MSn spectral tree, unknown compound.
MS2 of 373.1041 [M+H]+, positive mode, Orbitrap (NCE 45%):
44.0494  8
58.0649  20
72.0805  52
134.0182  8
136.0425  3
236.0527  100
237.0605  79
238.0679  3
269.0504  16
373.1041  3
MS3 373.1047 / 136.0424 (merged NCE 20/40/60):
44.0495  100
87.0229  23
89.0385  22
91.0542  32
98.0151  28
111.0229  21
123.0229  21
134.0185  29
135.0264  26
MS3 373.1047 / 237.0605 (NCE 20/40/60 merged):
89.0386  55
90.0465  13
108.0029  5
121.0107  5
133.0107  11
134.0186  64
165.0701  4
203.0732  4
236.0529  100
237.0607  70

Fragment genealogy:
C19H21N2O2S2+, minus C15H11NS gives C4H10NO2S+
C19H21N2O2S2+, minus C4H10NO2S gives C15H11NS+
Composition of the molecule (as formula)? C19H20N2O2S2
Proposed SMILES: CCN(CC)S(=O)(=O)c1cccc(-c2csc(-c3ccccc3)n2)c1
